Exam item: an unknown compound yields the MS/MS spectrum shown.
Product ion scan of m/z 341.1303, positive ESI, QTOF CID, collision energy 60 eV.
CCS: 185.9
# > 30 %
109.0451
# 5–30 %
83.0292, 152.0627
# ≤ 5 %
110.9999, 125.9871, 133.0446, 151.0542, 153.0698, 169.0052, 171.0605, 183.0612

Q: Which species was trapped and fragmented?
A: [M+H]+
Q: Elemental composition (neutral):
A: C19H17FN2O3
Q: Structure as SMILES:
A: Cc1noc(C)c1NC(=O)c1cccc(OCc2ccc(F)cc2)c1
